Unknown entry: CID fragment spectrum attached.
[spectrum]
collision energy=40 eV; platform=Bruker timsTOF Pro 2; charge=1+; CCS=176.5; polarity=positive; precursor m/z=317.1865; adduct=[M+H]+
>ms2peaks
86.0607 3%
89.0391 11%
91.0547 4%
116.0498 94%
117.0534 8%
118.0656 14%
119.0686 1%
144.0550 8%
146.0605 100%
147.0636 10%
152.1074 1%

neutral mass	316.1787
precursor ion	C18H25N2O3+
formula	C18H24N2O3
groups	alcohol; methoxy; tertiary amine; nitrile; benzene ring; morpholine
smiles	COc1ccc(C#N)cc1CN1CCOCC1C1CCCC1O
